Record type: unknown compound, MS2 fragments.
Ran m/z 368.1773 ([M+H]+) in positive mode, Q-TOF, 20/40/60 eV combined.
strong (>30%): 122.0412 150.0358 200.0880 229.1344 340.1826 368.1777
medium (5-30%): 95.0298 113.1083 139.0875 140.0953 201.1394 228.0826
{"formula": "C21H22FN3O2", "groups": "amide, lactam, tertiary amine, benzene ring, piperazine, aryl fluoride", "smiles": "O=C(Nc1ccc(F)cc1)C(c1ccccc1)N1CCN(C2CC2)C(=O)C1", "name": "2-(4-cyclopropyl-3-oxopiperazin-1-yl)-N-(4-fluorophenyl)-2-phenylacetamide"}
